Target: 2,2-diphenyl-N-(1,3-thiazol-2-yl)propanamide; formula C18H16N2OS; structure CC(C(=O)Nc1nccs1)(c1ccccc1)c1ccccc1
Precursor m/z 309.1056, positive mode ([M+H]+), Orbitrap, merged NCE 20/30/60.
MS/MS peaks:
181.1010/100% = C14H13+
103.0539/34% = C8H7+
309.1055/30% = C18H17N2OS+
166.0775/29% = C13H10+
165.0697/10% = C13H9+
101.0165/7% = C3H5N2S+
179.0853/7% = C14H11+
153.0696/3%
